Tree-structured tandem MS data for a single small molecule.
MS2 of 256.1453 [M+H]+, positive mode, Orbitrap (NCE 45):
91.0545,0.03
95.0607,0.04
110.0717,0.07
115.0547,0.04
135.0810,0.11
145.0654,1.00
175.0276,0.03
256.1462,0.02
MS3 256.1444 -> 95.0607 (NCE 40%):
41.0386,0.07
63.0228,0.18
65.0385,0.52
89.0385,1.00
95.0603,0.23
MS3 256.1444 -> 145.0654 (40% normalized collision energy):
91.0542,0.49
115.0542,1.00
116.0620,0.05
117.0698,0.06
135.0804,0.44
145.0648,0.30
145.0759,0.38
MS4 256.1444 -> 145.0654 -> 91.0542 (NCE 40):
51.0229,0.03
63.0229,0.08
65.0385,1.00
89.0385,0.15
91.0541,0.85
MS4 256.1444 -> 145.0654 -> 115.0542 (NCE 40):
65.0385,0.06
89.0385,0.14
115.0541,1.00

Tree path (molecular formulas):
C15H18N3O+ -(C10H11NO)-> C5H7N2+
C15H18N3O+ -(C5H9N3)-> C10H9O+ -(C3H2O)-> C7H7+
C15H18N3O+ -(C5H9N3)-> C10H9O+ -(CH2O)-> C9H7+
1. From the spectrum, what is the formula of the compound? C15H17N3O
2. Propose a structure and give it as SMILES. Cc1n[nH]c(C)c1NC(=O)c1ccc2c(c1)CCC2
